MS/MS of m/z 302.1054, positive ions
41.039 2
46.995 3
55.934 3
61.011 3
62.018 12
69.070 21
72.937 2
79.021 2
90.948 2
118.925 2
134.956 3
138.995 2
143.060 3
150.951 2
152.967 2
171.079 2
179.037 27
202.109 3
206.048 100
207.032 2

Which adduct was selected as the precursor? [M+H]+. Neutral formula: C16H16ClN3O. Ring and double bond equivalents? 10. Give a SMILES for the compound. O=C(Nc1cnc(-c2cccc(Cl)c2)nc1)C1CCCC1. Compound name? N-[2-(3-chlorophenyl)pyrimidin-5-yl]cyclopentanecarboxamide. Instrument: Orbitrap ID-X. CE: 60% (normalized).
